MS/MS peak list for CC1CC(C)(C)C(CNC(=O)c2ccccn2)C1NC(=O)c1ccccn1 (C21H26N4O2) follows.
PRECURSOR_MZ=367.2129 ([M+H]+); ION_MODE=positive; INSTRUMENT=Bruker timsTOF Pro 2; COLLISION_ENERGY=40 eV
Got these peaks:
mz	norm. int.	annotation
78.035	37	C5H4N+
79.055	5	C6H7+
81.071	38	C6H9+
95.086	9	C7H11+
105.046	10	C6H5N2+
106.030	99	C6H4NO+
123.056	70	C6H7N2O+
123.118	100	C9H15+
124.040	2
135.056	85	C7H7N2O+
189.104	2	C11H13N2O+
227.155	2	C15H19N2+
244.182	8	C15H22N3+
245.167	20	C15H21N2O+
CCS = 191.2
